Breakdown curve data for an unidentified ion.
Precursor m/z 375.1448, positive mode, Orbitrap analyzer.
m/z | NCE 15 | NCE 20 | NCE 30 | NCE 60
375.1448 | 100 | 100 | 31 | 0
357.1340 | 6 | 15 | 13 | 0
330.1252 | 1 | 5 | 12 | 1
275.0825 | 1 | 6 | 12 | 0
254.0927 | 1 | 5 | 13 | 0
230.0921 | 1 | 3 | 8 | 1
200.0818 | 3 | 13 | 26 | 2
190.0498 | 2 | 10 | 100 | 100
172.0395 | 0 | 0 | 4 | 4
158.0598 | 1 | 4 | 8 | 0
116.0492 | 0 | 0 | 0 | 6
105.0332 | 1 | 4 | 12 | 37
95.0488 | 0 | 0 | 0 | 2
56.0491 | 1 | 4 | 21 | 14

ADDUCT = [M+H]+
FRAGMENTS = 357.1340 C21H17N4O2+; 200.0818 C11H10N3O+
FORMULA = C21H18N4O3
SMILES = Cn1c(C)c(NC(=O)c2cc(-c3ccccc3)on2)c(=O)n1-c1ccccc1
NAME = N-(1,5-dimethyl-3-oxo-2-phenyl-2,3-dihydro-1H-pyrazol-4-yl)-5-phenyl-3-isoxazolecarboxamide
